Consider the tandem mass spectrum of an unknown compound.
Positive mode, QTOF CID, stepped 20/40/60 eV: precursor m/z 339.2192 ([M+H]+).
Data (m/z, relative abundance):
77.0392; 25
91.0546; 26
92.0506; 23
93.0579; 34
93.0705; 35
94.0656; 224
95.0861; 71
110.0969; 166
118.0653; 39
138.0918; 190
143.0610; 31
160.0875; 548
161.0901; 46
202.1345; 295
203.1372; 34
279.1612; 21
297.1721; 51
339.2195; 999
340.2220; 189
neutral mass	338.2107
fragments	297.1721 C17H21N4O+; 202.1345 C12H16N3+; 160.0875 C9H10N3+; 138.0918 C8H12NO+; 118.0653 C8H8N+; 110.0969 C7H12N+; 95.0861 C7H11+; 94.0656 C6H8N+
neutral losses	C3H6 (propene) to 297.1721
formula	C20H26N4O
groups	amide, secondary amine, benzene ring, piperidine, pyrazole
smiles	CC(C)n1nc(-c2ccccc2)cc1NC(=O)C1CC2CCC1NC2
